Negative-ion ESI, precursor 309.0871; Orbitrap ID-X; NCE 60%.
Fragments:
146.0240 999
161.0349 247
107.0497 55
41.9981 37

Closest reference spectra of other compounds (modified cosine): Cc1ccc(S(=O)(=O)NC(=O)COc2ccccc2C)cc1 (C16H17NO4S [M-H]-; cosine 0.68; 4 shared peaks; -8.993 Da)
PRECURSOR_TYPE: [M-H]-
Neutral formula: C17H14N2O4
Annotated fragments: 161.0349 C8H5N2O2-, 146.0240 C8H4NO2-, 107.0497 C7H7O-, 41.9981 CNO-
Suggested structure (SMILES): O=C(COc1ccccc1C)NN1C(=O)c2ccccc2C1=O
